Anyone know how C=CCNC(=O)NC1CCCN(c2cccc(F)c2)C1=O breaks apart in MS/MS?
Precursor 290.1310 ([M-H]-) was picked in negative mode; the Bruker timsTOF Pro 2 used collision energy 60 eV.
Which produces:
90.036 = 324
95.031 = 28
97.005 = 480
110.041 = 999
138.045 = 21
